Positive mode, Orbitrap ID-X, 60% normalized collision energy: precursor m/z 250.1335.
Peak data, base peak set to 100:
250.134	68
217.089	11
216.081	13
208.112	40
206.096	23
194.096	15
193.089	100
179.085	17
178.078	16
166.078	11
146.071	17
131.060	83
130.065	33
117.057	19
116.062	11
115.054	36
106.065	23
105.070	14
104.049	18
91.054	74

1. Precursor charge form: [M+H]+
2. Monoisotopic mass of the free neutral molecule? 249.1266
3. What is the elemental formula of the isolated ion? C16H16N3+
4. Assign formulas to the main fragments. 208.112 C15H14N+, 193.089 C14H11N+, 131.060 C8H7N2+, 115.054 C9H7+, 91.054 C7H7+
5. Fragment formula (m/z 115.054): C9H7+
6. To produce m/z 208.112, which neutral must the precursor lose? CH2N2
7. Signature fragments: 91.054 = benzyl/tropylium
8. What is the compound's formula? C16H15N3
9. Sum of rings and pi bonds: 11
10. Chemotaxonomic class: Benzazepines / Dibenzazepines
11. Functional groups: aniline nitrogen; guanidine; benzene ring
12. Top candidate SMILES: NC1=NCC2c3ccccc3Cc3ccccc3N12
13. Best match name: epinastine
